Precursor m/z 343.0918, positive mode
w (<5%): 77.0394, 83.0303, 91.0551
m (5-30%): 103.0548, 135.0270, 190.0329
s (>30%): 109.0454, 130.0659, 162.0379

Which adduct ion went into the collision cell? [M+H]+. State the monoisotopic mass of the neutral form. 342.0838. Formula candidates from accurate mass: C18H15FN2O2S (+2.0 ppm), C10H20ClFN6S2 (-5.3 ppm), C13H13F3N6S (-8.6 ppm), C16H14F4N2S (+9.2 ppm), C9H19ClN6O4S (-9.3 ppm); 104 CHNOPSFCl formulas within 10 ppm. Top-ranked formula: C18H15FN2O2S. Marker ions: 109.0454 = fluorobenzyl. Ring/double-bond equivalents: 12. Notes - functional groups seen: amide, benzene ring, thiazole, aryl fluoride. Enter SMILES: O=C(Cn1cc(-c2ccccc2)sc1=O)NCc1ccccc1F. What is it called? N-[(2-fluorophenyl)methyl]-2-(2-oxo-5-phenyl-2,3-dihydro-1,3-thiazol-3-yl)acetamide. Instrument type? Bruker timsTOF Pro 2. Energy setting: 40 eV. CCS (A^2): 182.3.
